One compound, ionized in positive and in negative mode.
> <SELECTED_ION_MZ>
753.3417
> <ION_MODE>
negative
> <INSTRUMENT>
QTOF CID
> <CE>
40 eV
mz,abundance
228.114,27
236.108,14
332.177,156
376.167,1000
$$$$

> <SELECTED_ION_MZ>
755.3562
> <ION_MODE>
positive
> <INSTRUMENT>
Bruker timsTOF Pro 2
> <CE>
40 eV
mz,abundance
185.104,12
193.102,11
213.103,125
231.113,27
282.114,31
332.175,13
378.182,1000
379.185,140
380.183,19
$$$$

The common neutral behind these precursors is 377.1745 from 753.3417 as [2M-H]-, 377.1745 from 755.3562 as [2M+H]+.
Formula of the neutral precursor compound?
C22H23N3O3
Determine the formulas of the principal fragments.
from the [2M-H]- precursor, 376.167 C22H22N3O3-; 332.177 C21H22N3O-
Tentative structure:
C(c1cccc(C(=O)NC(Cc2ccccc2)C(=O)O)c1)n1nc(C)cc1C
